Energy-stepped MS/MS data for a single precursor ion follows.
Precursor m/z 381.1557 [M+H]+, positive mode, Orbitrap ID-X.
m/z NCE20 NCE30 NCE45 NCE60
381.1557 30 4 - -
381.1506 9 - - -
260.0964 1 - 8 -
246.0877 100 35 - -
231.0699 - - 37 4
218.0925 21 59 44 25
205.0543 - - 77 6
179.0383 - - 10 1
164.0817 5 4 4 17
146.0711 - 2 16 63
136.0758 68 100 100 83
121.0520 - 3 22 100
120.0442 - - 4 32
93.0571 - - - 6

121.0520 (C7H7NO+) becomes the base peak at high energy, while 246.0877 (C12H12N3O3+) holds that role at low energy.
- Neutral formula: C20H20N4O4
- Enter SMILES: COc1ccccc1N1CC(C(=O)N2CCC(=O)Nc3ccncc32)CC1=O
